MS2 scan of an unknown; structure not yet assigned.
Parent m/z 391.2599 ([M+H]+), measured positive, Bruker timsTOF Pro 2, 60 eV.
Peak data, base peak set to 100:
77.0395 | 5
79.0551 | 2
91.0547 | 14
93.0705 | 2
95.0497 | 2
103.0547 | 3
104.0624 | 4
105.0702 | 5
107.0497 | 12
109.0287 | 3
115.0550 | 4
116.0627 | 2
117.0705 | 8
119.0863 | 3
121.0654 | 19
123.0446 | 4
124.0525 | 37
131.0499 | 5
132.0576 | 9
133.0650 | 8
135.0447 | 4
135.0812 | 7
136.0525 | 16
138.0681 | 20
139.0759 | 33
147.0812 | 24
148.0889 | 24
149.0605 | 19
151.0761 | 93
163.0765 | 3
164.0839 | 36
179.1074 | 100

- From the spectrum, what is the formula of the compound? C22H34N2O4
- Give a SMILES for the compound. COc1ccc(C(C)(C)C(=O)N2CCN(CC3CCOCC3)CC2)cc1OC
